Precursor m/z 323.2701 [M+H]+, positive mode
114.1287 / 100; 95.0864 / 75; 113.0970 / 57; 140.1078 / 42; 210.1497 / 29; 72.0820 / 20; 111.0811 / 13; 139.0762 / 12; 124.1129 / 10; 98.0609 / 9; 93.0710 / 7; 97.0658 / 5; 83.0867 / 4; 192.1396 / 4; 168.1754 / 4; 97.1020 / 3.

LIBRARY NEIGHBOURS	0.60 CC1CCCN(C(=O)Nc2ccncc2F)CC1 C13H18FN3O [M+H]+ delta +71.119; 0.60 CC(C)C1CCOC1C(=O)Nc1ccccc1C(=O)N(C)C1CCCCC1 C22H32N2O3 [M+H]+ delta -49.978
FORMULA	C19H34N2O2
PRECURSOR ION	C19H35N2O2+
RDBE	4
SMILES	C=C(C)C1OCCC1C(=O)NCC(C)(C)N1CCCC(CC)C1
NAME	(2S,3R)-N-[2-(3-ethylpiperidin-1-yl)-2-methylpropyl]-2-(prop-1-en-2-yl)oxolane-3-carboxamide
INSTRUMENT	Bruker timsTOF Pro 2
COLLISION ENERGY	40 eV
CCS	182.5
